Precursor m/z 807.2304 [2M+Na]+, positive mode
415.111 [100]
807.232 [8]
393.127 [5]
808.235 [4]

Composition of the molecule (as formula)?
C17H15F3N6O2
Which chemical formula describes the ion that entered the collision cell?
C34H30F6N12NaO4+
Instrument:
Bruker timsTOF Pro 2
Collision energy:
20/40/60 eV combined
CCS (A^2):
260.0
